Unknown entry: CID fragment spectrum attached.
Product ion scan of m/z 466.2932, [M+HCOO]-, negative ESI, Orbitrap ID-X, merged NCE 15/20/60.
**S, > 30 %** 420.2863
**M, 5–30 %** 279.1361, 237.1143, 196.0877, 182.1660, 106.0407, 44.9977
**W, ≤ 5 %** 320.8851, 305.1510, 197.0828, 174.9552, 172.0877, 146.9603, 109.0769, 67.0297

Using [M+HCOO]-, the arithmetic 466.2932 - 44.9982 gives 421.2950 Da for M.
Note: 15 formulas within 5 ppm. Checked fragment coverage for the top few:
C24H35N7 -0.9 ppm, 97%
C23H39N3O4 +2.2 ppm, 85%
C23H39F4NO -4.2 ppm, 79%
Chosen: C24H35N7. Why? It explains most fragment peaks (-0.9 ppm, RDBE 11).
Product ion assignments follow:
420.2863 C24H34N7-, loss of formic acid from the adduct (CH2O2)
279.1361 C15H15N6-, loss of C10H21NO2
172.0877 C10H10N3-, loss of C15H26N4O2
106.0407 C5H4N3-, loss of C20H32N4O2
Substructures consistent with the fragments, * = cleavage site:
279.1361 *Nc1nc(C)cc(Nc2ccc3nc(C)cc(N)c3c2)n1
172.0877 *Nc1ccc2nc(C)cc(N)c2c1
What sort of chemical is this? Aminoquinolines and derivatives
So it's c1cc2nc(C)cc(N)c2cc1Nc1cc(C)nc(NC(C)CCCN(CC)CC)n1, which fits C24H35N7.
